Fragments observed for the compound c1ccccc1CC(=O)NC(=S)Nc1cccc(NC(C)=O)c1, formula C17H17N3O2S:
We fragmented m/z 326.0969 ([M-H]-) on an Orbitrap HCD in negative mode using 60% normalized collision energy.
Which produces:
HIGH (>30%) at m/z 57.9751 [CNS-],132.0560,174.0665.
MID (5-30%) at m/z 41.9980 [CNO-],149.0171 [C7H5N2S-],191.0277 [C9H7N2OS-].
LOW (<5%) at m/z 90.0343 [C6H4N-],107.0608 [C6H7N2-],149.0713 [C8H9N2O-],158.0352,159.0556,175.0505.
